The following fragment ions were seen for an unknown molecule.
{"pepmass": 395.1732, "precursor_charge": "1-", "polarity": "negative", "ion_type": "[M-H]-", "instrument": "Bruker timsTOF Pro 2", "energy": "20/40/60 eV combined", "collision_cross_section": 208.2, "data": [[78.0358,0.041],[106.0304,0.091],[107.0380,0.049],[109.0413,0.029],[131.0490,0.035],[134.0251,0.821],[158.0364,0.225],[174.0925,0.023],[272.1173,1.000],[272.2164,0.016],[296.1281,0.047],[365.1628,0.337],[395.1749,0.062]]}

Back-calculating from [M-H]-, 395.1732 + 1.0073 yields a neutral mass of 396.1805 Da.
100 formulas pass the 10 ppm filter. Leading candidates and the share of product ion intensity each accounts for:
C14H24N10O2S +0.1 ppm, 98%
C18H25FN4O5 -1.1 ppm, 99%
C21H24N4O4 +1.8 ppm, 99%
C19H29N2O5P -2.4 ppm, 98%
C11H25FN10O3S -2.8 ppm, 99%
Candidate C21H24N4O4 preferred (+1.8 ppm, RDBE 12); candidates such as C18H25FN4O5 achieve the same coverage only with more heteroatom kinds.
Which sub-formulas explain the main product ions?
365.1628 C20H21N4O3-, loss of formaldehyde (CH2O)
158.0364 C8H4N3O-, loss of C13H19NO3
134.0251 C7H4NO2-, loss of C14H19N3O2
106.0304 C6H4NO-, loss of C15H19N3O3
78.0358 C5H4N-, loss of C16H19N3O4
Substructures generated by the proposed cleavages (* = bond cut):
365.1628 *CC(CN(*)CC1CC1)C(=O)Nc1ccc(OCc2noc(C3CC3)n2)cc1
134.0251 *Oc1ccc(NC(*)=O)cc1
106.0304 *Nc1ccc(O*)cc1
These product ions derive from O=C(Nc1ccc(OCc2noc(C3CC3)n2)cc1)C1CC(=O)N(CC2CC2)C1, molecular formula C21H24N4O4.
